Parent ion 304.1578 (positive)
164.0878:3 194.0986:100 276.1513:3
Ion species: [M+H]+. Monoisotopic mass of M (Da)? 303.1495. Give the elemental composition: C15H18FN5O. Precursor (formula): C15H19FN5O+. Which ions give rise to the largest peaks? 194.0986 C11H13FNO+; 164.0878 C10H11FN+. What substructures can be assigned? tertiary amine, benzene ring, morpholine, aryl fluoride. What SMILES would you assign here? Fc1ccc(C2CN(Cc3nnnn3C3CC3)CCO2)cc1. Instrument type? Bruker timsTOF Pro 2. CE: 20 eV. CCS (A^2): 175.9.
